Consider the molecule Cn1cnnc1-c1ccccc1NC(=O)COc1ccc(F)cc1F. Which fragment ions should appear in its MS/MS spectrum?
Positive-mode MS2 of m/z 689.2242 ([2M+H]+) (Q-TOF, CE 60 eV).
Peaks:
- over 30%: 175.0984; 187.0989
- 5 to 30%: 143.0297; 144.0350; 215.0927 [C11H11N4O+]; 217.1081 [C11H13N4O+]
CCS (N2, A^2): 240.2
